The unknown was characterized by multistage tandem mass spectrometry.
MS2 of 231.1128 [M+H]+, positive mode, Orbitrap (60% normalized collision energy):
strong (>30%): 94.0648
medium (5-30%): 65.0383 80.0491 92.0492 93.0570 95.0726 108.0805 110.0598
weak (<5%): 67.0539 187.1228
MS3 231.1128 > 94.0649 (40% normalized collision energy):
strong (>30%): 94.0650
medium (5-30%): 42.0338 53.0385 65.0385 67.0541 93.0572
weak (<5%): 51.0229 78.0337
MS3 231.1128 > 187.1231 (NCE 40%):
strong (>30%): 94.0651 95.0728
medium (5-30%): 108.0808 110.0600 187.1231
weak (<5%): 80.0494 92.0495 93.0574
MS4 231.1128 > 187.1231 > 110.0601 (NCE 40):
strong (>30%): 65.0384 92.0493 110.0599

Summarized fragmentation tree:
C13H15N2O2+ -(C7H7NO2)-> C6H8N+
C13H15N2O2+ -(CO2)-> C12H15N2+
Which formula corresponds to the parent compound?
C13H14N2O2
Structure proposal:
O=C(O)c1cc(C)n(Cc2ccccn2)c1C
